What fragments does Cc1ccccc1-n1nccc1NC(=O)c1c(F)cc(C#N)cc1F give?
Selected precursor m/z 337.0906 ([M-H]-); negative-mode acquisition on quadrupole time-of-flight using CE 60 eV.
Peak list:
118.010 (100), 138.016 (21), 98.003 (13)
Ion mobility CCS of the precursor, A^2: 175.4
